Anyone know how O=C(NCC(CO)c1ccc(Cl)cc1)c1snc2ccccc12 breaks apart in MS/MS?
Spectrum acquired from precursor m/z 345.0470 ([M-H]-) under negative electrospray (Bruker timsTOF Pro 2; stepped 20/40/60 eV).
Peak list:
134.0066 100% C7H4NS- | 153.0111 9% C8H6ClO- | 177.0129 3% C8H5N2OS- | 210.0320 8% C10H9ClNO2- | 345.0473 10% C17H14ClN2O2S-
